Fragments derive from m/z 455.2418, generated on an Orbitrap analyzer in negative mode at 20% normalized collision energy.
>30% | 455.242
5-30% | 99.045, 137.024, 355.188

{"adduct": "[M-H]-", "formula": "C27H36O6", "class": "Lipids and lipid-like molecules > Prenol lipids > Sesquiterpenoids", "np_class": "Terpenoids > Sesquiterpenoids", "smiles": "CC=C(C)C(=O)OC1C=C(C)CC(OC(=O)c2ccc(O)cc2)C2C1(C)CCC2(O)C(C)C", "reported_from": "Ferula communis, Ferula vesceritensis"}
